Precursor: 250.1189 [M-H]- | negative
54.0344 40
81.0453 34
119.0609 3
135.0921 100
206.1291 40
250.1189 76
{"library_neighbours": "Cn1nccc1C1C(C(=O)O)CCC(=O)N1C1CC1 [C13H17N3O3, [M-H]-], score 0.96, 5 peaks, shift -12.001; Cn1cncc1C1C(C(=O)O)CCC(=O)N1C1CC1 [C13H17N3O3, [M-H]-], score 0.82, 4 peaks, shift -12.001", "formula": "C12H17N3O3", "precursor_ion": "C12H16N3O3-", "smiles": "C(C)N1C(=O)CCC(C(=O)O)C1c1ccnn1C", "name": "rac-(2R,3R)-1-ethyl-2-(1-methyl-1H-pyrazol-5-yl)-6-oxopiperidine-3-carboxylic acid", "instrument": "Orbitrap ID-X", "collision_energy": "stepped or merged NCE 20/30/60"}
